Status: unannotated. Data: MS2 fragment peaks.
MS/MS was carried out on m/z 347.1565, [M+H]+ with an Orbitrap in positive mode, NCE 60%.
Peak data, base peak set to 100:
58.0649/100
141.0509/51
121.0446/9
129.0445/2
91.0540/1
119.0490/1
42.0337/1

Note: [M+H]+ assumed; M = 347.1565 - 1.0073 = 346.1492 Da.
Formula: C19H20F2N2O2, -0.2 ppm, RDBE 10 (one of 34 candidates at 5 ppm).
Interpreting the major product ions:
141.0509 C8H7F2+, loss of C11H14N2O2
121.0446 C8H6F+, loss of C11H15FN2O2
58.0649 C3H8N+, loss of C16H13F2NO2
Answer: C19H20F2N2O2, CC(C(=O)NC(C)(C)C(=O)Nc1ccccc1)c1c(F)cccc1F
